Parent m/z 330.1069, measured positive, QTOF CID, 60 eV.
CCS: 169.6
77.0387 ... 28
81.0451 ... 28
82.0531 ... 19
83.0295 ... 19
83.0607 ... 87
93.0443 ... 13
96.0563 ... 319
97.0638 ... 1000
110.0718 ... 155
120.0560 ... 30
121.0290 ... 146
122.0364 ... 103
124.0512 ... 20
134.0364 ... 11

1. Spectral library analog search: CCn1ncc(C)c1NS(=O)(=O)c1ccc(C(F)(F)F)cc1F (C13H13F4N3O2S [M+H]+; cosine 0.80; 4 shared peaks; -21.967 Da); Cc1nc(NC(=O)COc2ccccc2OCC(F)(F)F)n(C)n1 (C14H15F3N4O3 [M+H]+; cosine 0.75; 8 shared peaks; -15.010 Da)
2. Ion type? [M+H]+
3. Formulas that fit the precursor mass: C10H24N3O3PS2 (-0.1 ppm), C14H14F3N3O3 (+2.7 ppm), C8H16F5N3O5 (-4.2 ppm); 61 CHNOPSFCl formulas within 10 ppm
4. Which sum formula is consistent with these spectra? C14H14F3N3O3
5. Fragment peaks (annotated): 110.0718 C5H8N3+, 97.0638 C6H9O+, 83.0607 C4H7N2+
6. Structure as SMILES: Cc1cc(NC(=O)COc2ccccc2OCC(F)(F)F)[nH]n1
